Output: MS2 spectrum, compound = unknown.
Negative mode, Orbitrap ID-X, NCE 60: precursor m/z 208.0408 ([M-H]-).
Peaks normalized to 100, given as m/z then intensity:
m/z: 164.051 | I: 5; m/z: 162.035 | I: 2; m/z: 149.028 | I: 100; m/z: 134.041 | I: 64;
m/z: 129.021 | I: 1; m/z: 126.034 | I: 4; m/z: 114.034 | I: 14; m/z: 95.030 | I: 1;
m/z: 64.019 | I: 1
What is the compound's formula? C10H8FNO3. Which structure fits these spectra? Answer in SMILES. O=C(O)CN1C(=O)Cc2cc(F)ccc21.
